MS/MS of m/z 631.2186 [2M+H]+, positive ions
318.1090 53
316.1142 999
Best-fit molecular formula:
C13H18FN3O3S
Instrument:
Bruker timsTOF Pro 2
Energy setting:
20 eV
CCS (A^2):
237.5
